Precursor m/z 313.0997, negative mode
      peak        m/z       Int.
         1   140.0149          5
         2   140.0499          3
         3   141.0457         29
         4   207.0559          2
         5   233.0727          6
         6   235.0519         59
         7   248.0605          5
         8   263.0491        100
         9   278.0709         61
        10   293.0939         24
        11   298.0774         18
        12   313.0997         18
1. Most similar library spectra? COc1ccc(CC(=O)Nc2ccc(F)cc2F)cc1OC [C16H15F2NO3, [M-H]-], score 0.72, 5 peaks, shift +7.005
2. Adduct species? [M-H]-
3. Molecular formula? C17H15FN2O3
4. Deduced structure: c1ccc2[nH]c(C(=O)Nc3cc(OC)c(OC)cc3F)cc2c1
5. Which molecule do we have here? N-(2-fluoro-4,5-dimethoxyphenyl)-1H-indole-2-carboxamide
6. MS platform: Bruker timsTOF Pro 2
7. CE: 20/40/60 eV combined
8. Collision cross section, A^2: 176.7
